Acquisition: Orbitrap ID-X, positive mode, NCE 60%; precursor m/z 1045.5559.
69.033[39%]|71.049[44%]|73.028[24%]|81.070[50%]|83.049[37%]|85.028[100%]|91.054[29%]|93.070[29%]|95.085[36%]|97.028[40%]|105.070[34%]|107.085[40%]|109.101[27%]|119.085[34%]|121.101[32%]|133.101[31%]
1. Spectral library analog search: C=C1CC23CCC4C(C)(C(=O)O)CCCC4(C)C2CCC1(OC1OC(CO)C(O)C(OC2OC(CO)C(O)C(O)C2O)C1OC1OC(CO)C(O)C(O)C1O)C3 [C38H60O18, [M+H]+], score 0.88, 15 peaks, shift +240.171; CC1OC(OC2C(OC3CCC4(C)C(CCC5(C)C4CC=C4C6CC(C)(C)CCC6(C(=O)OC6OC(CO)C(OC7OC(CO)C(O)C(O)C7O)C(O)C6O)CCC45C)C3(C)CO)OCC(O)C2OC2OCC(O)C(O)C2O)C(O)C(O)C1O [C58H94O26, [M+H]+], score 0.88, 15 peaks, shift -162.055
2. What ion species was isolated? [M+H]+
3. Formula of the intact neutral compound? C52H84O21
4. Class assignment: Prenol lipids
5. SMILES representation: CC(C)=CC1CC(C)(O)C2C3CCC4C5(C)CCC(OC6OCC(O)C(OC7OC(CO)C(O)C(O)C7OC7OCC(O)C(O)C7O)C6OC6OC(C)C(O)C(O)C6O)C(C)(C)C5CCC4(C)C34COC2(C4)O1
6. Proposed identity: Jujuboside B
7. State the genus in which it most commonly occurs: Ziziphus
